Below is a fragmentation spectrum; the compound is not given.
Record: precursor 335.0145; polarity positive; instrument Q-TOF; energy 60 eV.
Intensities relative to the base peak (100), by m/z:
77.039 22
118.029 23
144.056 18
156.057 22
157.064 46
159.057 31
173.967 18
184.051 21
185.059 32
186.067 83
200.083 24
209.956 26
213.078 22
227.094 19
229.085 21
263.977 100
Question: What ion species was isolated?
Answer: [M+H]+
Question: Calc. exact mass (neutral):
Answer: 334.0065
Question: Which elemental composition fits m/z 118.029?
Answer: C7H4NO+
Question: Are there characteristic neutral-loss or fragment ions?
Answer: 77.039 = phenyl
Question: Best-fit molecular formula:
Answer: C13H11BrN4O2
Question: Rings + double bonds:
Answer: 10
Question: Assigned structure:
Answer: CC1Oc2ccc(Nc3ncncc3Br)cc2NC1=O
